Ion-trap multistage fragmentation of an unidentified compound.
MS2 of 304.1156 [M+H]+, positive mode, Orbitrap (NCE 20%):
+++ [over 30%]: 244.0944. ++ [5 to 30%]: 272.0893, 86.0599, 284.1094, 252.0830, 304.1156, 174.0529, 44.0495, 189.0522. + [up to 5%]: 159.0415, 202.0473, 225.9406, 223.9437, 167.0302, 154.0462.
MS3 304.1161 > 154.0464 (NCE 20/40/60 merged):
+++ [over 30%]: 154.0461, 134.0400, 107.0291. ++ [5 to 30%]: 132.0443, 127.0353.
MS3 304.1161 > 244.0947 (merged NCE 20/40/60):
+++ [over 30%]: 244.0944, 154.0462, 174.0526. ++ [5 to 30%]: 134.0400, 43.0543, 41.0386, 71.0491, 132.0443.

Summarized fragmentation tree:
C14H17F3NO3+ -(C2H4O2)-> C12H13F3NO+
{"formula": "C14H16F3NO3", "smiles": "COC(C(=O)NC1CC(O)C1)c1ccccc1C(F)(F)F"}
